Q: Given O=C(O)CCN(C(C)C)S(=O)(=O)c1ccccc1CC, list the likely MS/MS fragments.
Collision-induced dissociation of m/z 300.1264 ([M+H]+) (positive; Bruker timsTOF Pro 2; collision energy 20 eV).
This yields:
105.070: 5
169.032: 12
198.059: 100
200.055: 6
240.069: 10
240.106: 12
258.080: 3
